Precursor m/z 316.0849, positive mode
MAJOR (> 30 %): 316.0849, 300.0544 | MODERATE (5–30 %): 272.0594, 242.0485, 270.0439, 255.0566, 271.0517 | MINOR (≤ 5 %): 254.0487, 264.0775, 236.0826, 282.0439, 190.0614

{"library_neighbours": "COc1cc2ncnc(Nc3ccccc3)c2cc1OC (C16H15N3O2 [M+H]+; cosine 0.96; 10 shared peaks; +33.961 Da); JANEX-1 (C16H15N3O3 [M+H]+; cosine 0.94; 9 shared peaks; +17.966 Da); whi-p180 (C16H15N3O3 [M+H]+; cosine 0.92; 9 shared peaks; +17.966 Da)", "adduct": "[M+H]+", "formula": "C16H14ClN3O2", "fragments": "300.0544 C15H11ClN3O2+, 272.0594 C14H11ClN3O+, 270.0439 C14H9ClN3O+, 254.0487 C14H9ClN3+, 242.0485 C13H9ClN3+", "name": "Tyrphostin", "smiles": "COc1cc2ncnc(Nc3cccc(Cl)c3)c2cc1OC", "instrument": "Orbitrap ID-X", "collision_energy": "NCE 20/60 merged"}
